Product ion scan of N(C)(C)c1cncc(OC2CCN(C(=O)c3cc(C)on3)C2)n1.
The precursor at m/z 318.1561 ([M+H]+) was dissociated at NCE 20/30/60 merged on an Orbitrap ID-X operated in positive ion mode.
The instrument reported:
m/z, Intensity %, ion
96.0440, 14, C5H6NO+
97.0631, 15, C4H7N3+
110.0233, 18, C5H4NO2+
112.0865, 9, C5H10N3+
128.0339, 74, 
140.0815, 100, C6H10N3O+
179.0815, 69, C9H11N2O2+
318.1563, 60, C15H20N5O3+
